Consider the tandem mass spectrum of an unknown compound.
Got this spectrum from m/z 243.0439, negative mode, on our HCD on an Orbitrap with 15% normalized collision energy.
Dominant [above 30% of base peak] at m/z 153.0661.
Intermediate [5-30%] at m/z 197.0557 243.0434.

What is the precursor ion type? [M-H]-
Which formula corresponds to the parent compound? C9H12N2O4S
Compound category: Organic acids and derivatives > Carboxylic acids and derivatives > Amino acids, peptides, and analogues
Structural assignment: O=C1CCC(C(=O)N2CSCC2C(=O)O)N1
Substance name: Pidotimod
